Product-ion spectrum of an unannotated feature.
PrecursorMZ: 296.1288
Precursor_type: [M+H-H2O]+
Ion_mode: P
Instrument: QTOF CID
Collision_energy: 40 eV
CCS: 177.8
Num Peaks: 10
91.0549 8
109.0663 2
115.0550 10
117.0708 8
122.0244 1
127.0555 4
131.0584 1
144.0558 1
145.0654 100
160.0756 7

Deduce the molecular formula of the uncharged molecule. C18H19NO4. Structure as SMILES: Cc1c(CNC(=O)C2CC3(C2)CC3C(=O)O)oc2ccccc12.
